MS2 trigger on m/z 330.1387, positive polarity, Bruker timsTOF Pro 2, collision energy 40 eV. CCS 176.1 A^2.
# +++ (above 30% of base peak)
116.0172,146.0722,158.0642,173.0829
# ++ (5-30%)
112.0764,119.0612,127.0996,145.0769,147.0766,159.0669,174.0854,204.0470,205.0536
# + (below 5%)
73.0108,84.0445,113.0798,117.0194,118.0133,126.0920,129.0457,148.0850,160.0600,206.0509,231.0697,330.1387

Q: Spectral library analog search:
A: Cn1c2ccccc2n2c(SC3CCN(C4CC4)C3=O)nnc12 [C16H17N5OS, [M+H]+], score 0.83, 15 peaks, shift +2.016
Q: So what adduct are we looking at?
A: [M+H]+
Q: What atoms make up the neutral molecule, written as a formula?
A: C16H19N5OS
Q: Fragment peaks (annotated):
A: 205.0536 C9H9N4S+; 173.0829 C9H9N4+; 158.0642 C7H12NOS+; 116.0172 C4H6NOS+; 112.0764 C6H10NO+
Q: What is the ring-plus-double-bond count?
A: 10
Q: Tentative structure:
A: CC(C)N1CCC(Sc2nnc3n(C)c4ccccc4n23)C1=O
